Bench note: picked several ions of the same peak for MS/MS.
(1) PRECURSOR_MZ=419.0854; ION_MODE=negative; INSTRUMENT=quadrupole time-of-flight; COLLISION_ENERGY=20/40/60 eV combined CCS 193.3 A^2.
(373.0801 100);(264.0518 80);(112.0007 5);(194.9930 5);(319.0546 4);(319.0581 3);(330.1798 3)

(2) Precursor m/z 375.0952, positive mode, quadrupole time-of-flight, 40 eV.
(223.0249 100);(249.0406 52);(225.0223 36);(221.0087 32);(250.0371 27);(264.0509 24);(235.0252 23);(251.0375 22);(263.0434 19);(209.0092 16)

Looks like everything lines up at 374.0872 from 419.0854 as [M+HCOO]-; 374.0879 from 375.0952 as [M+H]+ neutral.
Question: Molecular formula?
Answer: C14H14ClF3N6O
Question: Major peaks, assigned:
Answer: from the [M+HCOO]- precursor, 373.0801 C14H13ClF3N6O-; 264.0518 C10H10ClF3N3-; 194.9930 C6H3ClF3N2-
Question: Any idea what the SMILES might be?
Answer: O=C(Cn1ccnn1)N1CCN(c2ncc(C(F)(F)F)cc2Cl)CC1
Question: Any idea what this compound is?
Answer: 1-{4-[3-chloro-5-(trifluoromethyl)pyridin-2-yl]piperazin-1-yl}-2-(1H-1,2,3-triazol-1-yl)ethan-1-one
